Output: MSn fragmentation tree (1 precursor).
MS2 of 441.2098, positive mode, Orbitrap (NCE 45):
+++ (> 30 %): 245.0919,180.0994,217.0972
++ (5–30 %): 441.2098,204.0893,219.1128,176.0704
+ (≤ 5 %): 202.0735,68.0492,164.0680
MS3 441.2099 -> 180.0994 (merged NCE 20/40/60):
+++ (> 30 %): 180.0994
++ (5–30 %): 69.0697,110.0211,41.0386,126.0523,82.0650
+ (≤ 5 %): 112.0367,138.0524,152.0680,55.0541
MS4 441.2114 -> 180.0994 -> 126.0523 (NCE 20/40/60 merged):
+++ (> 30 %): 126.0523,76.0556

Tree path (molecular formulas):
C21H28F3N4O3+ -(C13H15N3O3)-> C8H13F3N+ -(C4H6)-> C4H7F3N+
Question: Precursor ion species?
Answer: [M+H]+
Question: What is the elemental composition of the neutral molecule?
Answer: C21H27F3N4O3
Question: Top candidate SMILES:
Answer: COc1ccc(OC)c(-c2cc(C(=O)NCC3CCN(CC(F)(F)F)CC3)n(C)n2)c1
